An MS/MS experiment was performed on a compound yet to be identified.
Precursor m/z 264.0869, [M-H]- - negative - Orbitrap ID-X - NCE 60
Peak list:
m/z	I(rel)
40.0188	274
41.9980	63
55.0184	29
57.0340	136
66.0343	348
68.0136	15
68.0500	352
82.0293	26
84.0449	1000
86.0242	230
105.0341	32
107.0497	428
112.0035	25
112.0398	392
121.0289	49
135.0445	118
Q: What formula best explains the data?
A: C13H15NO5
Q: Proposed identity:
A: 4-Cbz-Morpholine-3-carboxylic acid
Q: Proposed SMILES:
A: O=C(OCc1ccccc1)N1CCOCC1C(=O)O
